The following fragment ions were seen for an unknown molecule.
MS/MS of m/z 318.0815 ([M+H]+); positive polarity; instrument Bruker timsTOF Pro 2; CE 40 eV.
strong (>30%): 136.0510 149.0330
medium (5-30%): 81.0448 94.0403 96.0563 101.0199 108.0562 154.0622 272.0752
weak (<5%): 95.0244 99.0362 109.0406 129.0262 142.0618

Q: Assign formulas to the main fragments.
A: 149.0330 C5H4F3N2+, 136.0510 C6H6N3O+, 108.0562 C5H6N3+
Q: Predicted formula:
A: C11H10F3N5O3
Q: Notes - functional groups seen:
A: carboxylic acid; amide; pyrazole; trifluoromethyl
Q: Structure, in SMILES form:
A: O=C(O)Cn1cc(NC(=O)Cn2ccc(C(F)(F)F)n2)cn1
